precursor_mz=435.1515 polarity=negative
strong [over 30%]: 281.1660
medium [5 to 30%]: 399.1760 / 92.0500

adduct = [M+Cl]-
formula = C22H28N2O3S
precursor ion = C22H28ClN2O3S-
fragments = 399.1760 C22H27N2O3S-; 281.1660 C18H21N2O-; 92.0500 C6H6N-
smiles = CC(C)(C)c1ccc(CN(C(=O)Nc2ccccc2)C2CCS(=O)(=O)C2)cc1
name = 1-(4-tert-butylbenzyl)-1-(1,1-dioxidotetrahydrothiophen-3-yl)-3-phenylurea
instrument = Orbitrap ID-X
collision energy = NCE 20
